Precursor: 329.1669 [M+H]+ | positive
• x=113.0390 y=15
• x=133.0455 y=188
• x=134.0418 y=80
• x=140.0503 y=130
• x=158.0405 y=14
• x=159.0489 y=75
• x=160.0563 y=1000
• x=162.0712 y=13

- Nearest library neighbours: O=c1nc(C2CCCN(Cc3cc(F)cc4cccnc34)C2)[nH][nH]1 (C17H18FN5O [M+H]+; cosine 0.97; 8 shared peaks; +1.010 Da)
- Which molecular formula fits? C19H21FN2O2
- Formula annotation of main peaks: 160.0563 C10H7FN+, 159.0489 C10H6FN+
- SMILES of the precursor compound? C1CCC2C(C1)CC(C(=O)O)N2Cc1cc(F)cc2cccnc12
- Instrument: Bruker timsTOF Pro 2
- Collision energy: 60 eV
- CCS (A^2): 169.8
